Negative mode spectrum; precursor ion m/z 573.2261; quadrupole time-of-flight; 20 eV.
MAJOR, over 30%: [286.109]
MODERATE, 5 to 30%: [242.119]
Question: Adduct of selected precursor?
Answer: [2M-H]-
Question: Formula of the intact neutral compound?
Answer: C16H17NO4
Question: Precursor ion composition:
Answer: C32H33N2O8-
Question: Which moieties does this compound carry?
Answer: carboxylic acid, amide, benzene ring, furan
Question: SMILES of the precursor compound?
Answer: Cc1cccc(C(C)(C)NC(=O)c2cc(C(=O)O)co2)c1
